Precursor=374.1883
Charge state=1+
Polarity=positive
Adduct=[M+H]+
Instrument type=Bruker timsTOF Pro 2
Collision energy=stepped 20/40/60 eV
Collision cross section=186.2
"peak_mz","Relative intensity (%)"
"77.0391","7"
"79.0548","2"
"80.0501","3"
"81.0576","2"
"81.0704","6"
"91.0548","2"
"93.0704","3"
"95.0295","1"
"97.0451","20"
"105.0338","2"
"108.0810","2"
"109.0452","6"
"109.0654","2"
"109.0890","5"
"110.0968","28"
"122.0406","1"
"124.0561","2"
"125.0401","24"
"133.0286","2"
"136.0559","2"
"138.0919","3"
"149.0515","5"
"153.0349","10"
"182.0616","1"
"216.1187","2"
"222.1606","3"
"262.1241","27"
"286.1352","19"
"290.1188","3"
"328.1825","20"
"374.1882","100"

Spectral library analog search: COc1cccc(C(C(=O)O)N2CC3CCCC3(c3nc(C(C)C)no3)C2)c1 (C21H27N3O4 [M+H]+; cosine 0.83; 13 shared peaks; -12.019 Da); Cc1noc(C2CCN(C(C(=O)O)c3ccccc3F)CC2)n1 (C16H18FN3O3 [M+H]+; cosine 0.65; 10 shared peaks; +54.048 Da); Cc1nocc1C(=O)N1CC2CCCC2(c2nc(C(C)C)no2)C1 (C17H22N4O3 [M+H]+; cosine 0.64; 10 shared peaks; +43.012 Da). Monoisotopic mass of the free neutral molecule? 373.1802. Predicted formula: C20H24FN3O3. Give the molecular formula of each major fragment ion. 262.1241 C15H17FNO2+; 125.0401 C7H6FO+; 110.0968 C7H12N+. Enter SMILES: C(=O)(O)C(c1ccccc1F)N1CC2CCCC2(c2nc(C(C)C)no2)C1.
